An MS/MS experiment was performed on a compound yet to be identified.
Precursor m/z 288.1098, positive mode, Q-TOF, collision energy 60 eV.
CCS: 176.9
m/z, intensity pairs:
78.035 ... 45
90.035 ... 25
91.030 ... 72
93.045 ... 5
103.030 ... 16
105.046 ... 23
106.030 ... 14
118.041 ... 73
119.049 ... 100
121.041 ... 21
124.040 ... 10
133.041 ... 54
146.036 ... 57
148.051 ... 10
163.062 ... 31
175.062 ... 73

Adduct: [M+H]+
Neutral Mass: 287.1018
Fragments: 175.062 C8H7N4O+; 133.041 C7H5N2O+; 91.030 C5H3N2+; 90.035 C6H4N+; 78.035 C5H4N+
Formula: C13H13N5O3
Rdbe: 10
Groups: carboxylic acid, amide, pyridine
Smiles: O=C(NCC1(C(=O)O)CC1)c1ccc(-n2cncn2)nc1
